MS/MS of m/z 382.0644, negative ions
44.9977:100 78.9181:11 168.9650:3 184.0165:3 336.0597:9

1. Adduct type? [M+HCOO]-
2. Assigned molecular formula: C16H20BrNO2
3. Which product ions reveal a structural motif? 78.9181 = bromide
4. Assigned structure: O=C(Cc1ccc(Br)cc1)NC1CCC12CCOCC2
5. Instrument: Orbitrap ID-X
6. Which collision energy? merged NCE 15/20/60
